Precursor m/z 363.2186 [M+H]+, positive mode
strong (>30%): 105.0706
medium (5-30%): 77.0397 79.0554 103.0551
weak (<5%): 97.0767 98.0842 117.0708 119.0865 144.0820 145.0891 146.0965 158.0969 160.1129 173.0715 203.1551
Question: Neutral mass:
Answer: 362.2107
Question: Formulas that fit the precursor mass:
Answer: C19H27FN4O2 (-1.3 ppm), C22H26N4O (+1.8 ppm), C21H31ClN2O (-3.2 ppm), C14H30N6O3S (+3.6 ppm), C16H30F4O4 (+9.1 ppm); 37 CHNOPSFCl formulas within 10 ppm
Question: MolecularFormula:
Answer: C22H26N4O
Question: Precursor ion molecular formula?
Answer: C22H27N4O+
Question: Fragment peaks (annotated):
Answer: 203.1551 C13H19N2+; 160.1129 C11H14N+; 105.0706 C8H9+; 103.0551 C8H7+; 79.0554 C6H7+; 77.0397 C6H5+
Question: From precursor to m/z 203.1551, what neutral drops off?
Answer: C9H8N2O
Question: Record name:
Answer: 2-(2-{4-[(2-methylphenyl)methyl]piperazin-1-yl}ethyl)-3,4-dihydroquinazolin-4-one
Question: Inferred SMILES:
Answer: Cc1ccccc1CN1CCN(CCc2nc3ccccc3c(=O)[nH]2)CC1
Question: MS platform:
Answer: Bruker timsTOF Pro 2
Question: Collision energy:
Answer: 60 eV
Question: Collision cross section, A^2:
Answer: 195.2
